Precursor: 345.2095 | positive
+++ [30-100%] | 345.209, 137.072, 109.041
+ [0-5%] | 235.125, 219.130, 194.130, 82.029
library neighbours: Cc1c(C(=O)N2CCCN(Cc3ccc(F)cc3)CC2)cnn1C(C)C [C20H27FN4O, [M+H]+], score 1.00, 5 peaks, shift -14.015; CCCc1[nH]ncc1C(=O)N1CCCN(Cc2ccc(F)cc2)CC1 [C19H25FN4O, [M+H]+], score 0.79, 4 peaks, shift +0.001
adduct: [M+H]+
formula: C19H25FN4O
groups: amide; tertiary amine; benzene ring; pyrazole; aryl fluoride
smiles: CCn1ncc(C(=O)N2CCCN(Cc3ccc(F)cc3)CC2)c1C
name: 1-(1-ethyl-5-methyl-1H-pyrazole-4-carbonyl)-4-[(4-fluorophenyl)methyl]-1,4-diazepane
instrument: Bruker timsTOF Pro 2
collision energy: stepped 20/40/60 eV
ccs: 182.3
